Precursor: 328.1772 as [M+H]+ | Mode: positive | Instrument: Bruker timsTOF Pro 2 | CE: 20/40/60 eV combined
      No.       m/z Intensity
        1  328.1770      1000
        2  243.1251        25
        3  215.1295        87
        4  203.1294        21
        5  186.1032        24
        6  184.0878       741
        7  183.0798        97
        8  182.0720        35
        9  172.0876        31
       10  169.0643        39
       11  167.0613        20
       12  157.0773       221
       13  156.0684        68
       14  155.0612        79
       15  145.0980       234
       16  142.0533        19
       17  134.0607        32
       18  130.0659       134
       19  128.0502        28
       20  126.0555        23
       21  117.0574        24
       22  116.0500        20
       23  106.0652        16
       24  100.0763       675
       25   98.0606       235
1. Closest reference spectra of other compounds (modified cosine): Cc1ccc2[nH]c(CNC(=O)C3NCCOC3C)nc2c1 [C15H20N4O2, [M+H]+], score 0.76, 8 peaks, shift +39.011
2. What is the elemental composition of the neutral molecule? C17H21N5O2
3. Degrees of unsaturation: 10
4. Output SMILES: O=C(CN1CCOCC1)N1CCc2nc[nH]c2C1c1cccnc1
